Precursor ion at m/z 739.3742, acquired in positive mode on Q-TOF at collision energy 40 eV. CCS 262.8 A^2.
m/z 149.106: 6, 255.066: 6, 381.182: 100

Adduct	[2M+Na]+
Neutral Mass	358.1917
Formula	C18H23FN6O
Smiles	C(=O)(NCc1ncn(Cc2cccc(F)c2)n1)N1CC2CN(C)CC2C1
